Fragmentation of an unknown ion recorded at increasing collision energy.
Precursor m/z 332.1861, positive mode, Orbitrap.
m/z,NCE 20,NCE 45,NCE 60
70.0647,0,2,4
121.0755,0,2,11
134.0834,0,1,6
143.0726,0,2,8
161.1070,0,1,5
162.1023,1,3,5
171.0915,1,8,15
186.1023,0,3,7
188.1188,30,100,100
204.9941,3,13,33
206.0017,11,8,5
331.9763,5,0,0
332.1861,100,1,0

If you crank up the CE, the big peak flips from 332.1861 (C20H22N5+) to 188.1188 (C11H14N3+).
1. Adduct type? [M+H]+
2. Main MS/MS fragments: 188.1188 C11H14N3+; 171.0915 C11H11N2+; 121.0755 C7H9N2+
3. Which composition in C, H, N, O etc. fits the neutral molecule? C20H21N5
4. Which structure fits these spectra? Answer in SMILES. c1cc(N2CCN(c3ccnc4ccccc34)CC2)nnc1C1CC1
